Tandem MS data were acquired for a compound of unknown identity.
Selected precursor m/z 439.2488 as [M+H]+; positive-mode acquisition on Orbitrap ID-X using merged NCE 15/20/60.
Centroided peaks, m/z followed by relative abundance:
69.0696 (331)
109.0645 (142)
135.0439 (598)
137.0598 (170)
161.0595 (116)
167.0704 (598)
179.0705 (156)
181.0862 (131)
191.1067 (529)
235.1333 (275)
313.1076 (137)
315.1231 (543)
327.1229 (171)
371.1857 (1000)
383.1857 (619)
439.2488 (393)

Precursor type [M+H]+; M(neutral) = 439.2488 - 1.0073 = 438.2415 Da.
Got 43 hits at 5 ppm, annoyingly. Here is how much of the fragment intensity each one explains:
C20H34N6O3S +0.5 ppm, 100%
C27H34O5 +2.1 ppm, 100%
C25H36F2O2S +2.5 ppm, 100%
C22H35ClN4O3 +4.0 ppm, 98%
C21H35N4O4P +4.4 ppm, 88%
Parsimony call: C27H34O5 (+2.1 ppm, RDBE 11) beats C20H34N6O3S, which covers the fragments equally but needs more heteroatom kinds.
Can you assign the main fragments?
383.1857 C23H27O5+, loss of butene (C4H8)
371.1857 C22H27O5+, loss of isoprene (C5H8)
315.1231 C18H19O5+, loss of C9H16
191.1067 C12H15O2+, loss of C15H20O3
167.0704 C9H11O3+, loss of C18H24O2
135.0439 C8H7O2+, loss of C19H28O3
69.0696 C5H9+, loss of C22H26O5; prenyl cation
Putative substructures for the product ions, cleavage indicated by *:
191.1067 *C(*)c1ccc(O)c(CC=C(C)C)c1O
These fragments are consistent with Licorisoflavan A, C27H34O5 (COc1cc2c(c(OC)c1CC=C(C)C)CC(c1ccc(O)c(CC=C(C)C)c1O)CO2).
Classification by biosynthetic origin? Shikimates and Phenylpropanoids; Isoflavonoids; Isoflavanones
Where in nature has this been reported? Glycyrrhiza uralensis, Glycyrrhiza glabra, among others
